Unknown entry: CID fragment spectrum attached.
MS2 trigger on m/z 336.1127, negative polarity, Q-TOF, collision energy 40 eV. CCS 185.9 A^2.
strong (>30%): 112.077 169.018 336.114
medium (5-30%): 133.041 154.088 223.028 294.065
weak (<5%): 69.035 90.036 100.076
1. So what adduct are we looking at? [M-H]-
2. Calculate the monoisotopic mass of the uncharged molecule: 337.1193
3. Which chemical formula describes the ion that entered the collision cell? C16H19ClN3O3-
4. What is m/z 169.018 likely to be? C7H6ClN2O-
5. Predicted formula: C16H20ClN3O3
6. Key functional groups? amide, lactam, benzene ring, aryl chloride
7. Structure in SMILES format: CC(C)N1CC(C(=O)Nc2ccc(C(N)=O)c(Cl)c2)CCC1=O
